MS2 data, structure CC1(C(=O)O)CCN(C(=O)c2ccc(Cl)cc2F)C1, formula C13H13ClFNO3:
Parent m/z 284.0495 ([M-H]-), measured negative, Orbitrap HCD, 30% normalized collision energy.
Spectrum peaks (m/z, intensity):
data = {128.9911: (100, "C6H3ClF-"), 172.9807: 3, 240.0591: (8, "C12H12ClFNO-"), 284.0490: (6, "C13H12ClFNO3-")}
